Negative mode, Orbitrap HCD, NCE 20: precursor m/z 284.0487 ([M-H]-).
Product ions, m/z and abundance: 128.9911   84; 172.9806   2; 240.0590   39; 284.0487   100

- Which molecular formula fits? C13H13ClFNO3
- Precursor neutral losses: CO2 (carbon dioxide) to 240.0590
- Which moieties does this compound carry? carboxylic acid, amide, benzene ring, pyrrolidine, aryl fluoride, aryl chloride
- Structure, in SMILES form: CC1(C(=O)O)CCN(C(=O)c2ccc(Cl)cc2F)C1
